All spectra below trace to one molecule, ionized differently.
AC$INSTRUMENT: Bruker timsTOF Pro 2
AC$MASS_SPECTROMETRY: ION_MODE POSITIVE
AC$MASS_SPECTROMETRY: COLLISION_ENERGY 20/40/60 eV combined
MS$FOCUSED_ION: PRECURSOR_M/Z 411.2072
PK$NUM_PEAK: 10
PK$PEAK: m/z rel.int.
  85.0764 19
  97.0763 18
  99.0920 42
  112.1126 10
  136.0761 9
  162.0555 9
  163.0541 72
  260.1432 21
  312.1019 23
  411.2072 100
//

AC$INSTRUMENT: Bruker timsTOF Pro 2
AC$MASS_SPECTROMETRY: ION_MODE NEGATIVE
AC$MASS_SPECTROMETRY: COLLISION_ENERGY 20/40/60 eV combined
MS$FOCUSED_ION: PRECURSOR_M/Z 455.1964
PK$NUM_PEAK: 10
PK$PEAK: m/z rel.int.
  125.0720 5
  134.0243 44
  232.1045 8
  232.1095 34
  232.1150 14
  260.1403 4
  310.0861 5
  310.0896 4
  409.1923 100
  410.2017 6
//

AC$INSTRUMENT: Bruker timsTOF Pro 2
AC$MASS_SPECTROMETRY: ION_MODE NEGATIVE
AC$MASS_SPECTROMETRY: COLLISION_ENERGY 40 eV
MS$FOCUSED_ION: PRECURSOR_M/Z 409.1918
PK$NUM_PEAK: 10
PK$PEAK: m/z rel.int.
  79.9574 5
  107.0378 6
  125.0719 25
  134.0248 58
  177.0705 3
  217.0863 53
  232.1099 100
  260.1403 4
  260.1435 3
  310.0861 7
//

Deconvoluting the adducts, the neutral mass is 410.1999 from 411.2072 as [M+H]+; 410.1982 from 455.1964 as [M+HCOO]-; 410.1991 from 409.1918 as [M-H]-.
- Molecular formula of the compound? C19H30N4O4S
- Peak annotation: from the [M+HCOO]- precursor, 410.2017 C19H30N4O4S-; 409.1923 C19H29N4O4S-; 310.0861 C13H16N3O4S-; 232.1095 C12H14N3O2-; 134.0243 C7H4NO2-
- What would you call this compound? 2-[4-(azepane-1-sulfonyl)piperazin-1-yl]-N-(4-methoxyphenyl)acetamide
- Connectivity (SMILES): COc1ccc(NC(=O)CN2CCN(S(=O)(=O)N3CCCCCC3)CC2)cc1
